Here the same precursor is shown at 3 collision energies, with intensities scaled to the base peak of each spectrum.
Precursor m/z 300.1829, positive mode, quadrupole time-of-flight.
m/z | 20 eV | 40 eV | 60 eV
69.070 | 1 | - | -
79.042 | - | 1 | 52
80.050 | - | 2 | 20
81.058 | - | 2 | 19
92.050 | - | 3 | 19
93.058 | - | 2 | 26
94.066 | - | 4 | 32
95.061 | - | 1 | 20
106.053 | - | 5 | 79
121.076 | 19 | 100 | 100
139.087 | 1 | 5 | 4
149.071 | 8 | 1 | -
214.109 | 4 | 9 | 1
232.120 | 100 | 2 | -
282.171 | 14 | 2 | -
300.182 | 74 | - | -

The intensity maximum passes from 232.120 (C11H14N5O+) at low energy to 121.076 (C7H9N2+) at high energy.
{"adduct": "[M+H]+", "formula": "C16H21N5O", "smiles": "CC(C1CC1)n1nccc1NC(=O)c1cc(N(C)C)ccn1"}
